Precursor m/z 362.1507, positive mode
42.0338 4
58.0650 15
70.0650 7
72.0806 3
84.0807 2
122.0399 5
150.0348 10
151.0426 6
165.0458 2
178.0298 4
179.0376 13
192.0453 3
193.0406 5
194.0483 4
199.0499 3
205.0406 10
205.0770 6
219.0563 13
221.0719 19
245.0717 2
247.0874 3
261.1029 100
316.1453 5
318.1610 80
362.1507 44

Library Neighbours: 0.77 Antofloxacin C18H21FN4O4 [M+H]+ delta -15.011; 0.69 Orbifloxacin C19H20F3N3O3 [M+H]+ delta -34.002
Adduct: [M+H]+
Formula: C18H20FN3O4
Fragments: 318.1610 C17H21FN3O2+; 261.1029 C14H14FN2O2+; 221.0719 C11H10FN2O2+; 219.0563 C11H8FN2O2+; 205.0406 C10H6FN2O2+; 179.0376 C9H6FNO2+; 70.0650 C4H8N+; 58.0650 C3H8N+
Rdbe: 10
Class: Quinolines and derivatives / Quinoline carboxylic acids
Groups: carboxylic acid, tertiary amine, aniline nitrogen, benzene ring, pyridine, piperazine, aryl fluoride
Smiles: N1(c2c(F)cc3c(=O)c(C(=O)O)cn4c3c2OCC4C)CCN(C)CC1
Name: Levofloxacin
Reported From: Streptomyces hygroscopicus
Instrument: Orbitrap ID-X, MSn scans merged into one pseudo-MS2
Collision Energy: stepped or merged NCE 20/30/40/60
